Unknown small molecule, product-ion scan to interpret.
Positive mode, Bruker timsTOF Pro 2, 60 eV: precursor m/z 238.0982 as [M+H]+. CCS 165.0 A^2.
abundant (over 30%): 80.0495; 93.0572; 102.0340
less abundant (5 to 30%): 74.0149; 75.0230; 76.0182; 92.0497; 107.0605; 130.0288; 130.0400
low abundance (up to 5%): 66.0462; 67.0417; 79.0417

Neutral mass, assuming [M+H]+: 238.0982 - 1.0073 = 237.0909 Da.
Elemental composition C14H11N3O (+3.0 ppm, RDBE 11), picked from 11 formulas within 10 ppm.
Can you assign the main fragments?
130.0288 C8H4NO+, loss of C6H8N2
107.0605 C6H7N2+, loss of C8H5NO
102.0340 C7H4N+, loss of C7H8N2O
93.0572 C6H7N+, loss of C8H5N2O
92.0497 C6H6N+, loss of C8H6N2O
80.0495 C5H6N+, loss of C9H6N2O
75.0230 C6H3+, loss of C8H9N3O
Likely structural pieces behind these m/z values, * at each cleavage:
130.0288 *C(=O)c1cccc(C#N)c1
107.0605 *NCc1ccncc1
102.0340 *c1cccc(C#N)c1
93.0572 *Cc1ccncc1
On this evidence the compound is 3-cyano-N-[(pyridin-4-yl)methyl]benzamide (C14H11N3O), SMILES c1c(C#N)cccc1C(=O)NCc1ccncc1.
